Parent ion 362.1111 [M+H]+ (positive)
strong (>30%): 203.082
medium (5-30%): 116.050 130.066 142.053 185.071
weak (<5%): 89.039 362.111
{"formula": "C18H14F3N3O2", "fragments": "185.071 C11H9N2O+, 142.053 C9H6N2+", "rdbe": "12", "smiles": "Cc1cc(C(=O)Nc2ccc(OC(F)F)c(F)c2)nn1-c1ccccc1", "instrument": "Orbitrap ID-X", "collision_energy": "stepped or merged NCE 15/20/60"}
